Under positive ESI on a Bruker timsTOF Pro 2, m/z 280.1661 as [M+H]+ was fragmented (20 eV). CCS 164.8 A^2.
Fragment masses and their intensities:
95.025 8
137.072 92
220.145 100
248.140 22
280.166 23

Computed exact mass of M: 279.1583. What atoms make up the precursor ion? C14H22N3O3+. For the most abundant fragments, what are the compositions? 248.140 C13H18N3O2+, 220.145 C12H18N3O+, 137.072 C7H9N2O+. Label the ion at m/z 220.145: C12H18N3O+. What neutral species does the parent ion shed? CH4O (methanol) to 248.140. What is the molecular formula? C14H21N3O3. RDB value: 6. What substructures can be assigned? ester, amide, methoxy, piperidine, pyrazole. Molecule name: methyl 1-[1-(propan-2-yl)-1H-pyrazole-3-carbonyl]piperidine-2-carboxylate. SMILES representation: COC(=O)C1CCCCN1C(=O)c1ccn(C(C)C)n1.
